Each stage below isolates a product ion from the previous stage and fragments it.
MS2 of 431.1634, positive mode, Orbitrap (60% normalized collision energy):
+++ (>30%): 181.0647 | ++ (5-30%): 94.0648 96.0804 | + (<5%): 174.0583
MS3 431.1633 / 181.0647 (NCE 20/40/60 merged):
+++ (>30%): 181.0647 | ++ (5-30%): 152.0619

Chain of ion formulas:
C22H27N2O5S+, minus C9H18N2O4S gives C13H9O+
{"adduct": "[M+H]+", "formula": "C22H26N2O5S", "smiles": "O=C(NCC1(OC)CCN(S(C)(=O)=O)CC1)C1c2ccccc2Oc2ccccc21"}
